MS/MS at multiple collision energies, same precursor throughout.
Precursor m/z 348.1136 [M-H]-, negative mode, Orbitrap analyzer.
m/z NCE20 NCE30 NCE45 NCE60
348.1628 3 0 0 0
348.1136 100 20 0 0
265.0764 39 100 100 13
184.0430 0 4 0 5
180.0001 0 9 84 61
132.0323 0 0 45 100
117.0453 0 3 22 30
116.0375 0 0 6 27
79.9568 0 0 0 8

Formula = C15H19N5O3S
Smiles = C=CCNC(=O)N1CCN(S(=O)(=O)c2c[nH]c3ncccc23)CC1
